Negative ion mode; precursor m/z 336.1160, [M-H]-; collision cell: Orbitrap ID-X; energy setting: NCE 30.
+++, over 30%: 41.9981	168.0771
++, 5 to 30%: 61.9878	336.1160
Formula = C16H17F2N3O3
Fragments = 168.0771 C7H10N3O2-, 41.9981 CNO-
Smiles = O=C(CCc1cccc(F)c1F)N1CCCC(c2n[nH]c(=O)o2)C1
